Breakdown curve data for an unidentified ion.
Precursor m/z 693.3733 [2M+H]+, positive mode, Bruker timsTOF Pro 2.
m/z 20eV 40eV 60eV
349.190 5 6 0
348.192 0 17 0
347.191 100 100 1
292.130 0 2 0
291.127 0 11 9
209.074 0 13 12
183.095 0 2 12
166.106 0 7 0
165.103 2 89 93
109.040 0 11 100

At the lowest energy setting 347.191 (C18H27N4OS+) is the base peak; at the highest, 109.040 (C5H5N2O+) is.
1. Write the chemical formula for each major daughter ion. 347.191 C18H27N4OS+; 291.127 C14H19N4OS+; 209.074 C10H13N2OS+; 183.095 C9H15N2S+; 165.103 C9H13N2O+; 109.040 C5H5N2O+
2. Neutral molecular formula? C18H26N4OS
3. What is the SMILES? Cc1cnc(C2CCN(C(=O)c3cn(C(C)(C)C)nc3C)CC2)s1
4. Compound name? 1-(1-tert-butyl-3-methyl-1H-pyrazole-4-carbonyl)-4-(5-methyl-1,3-thiazol-2-yl)piperidine
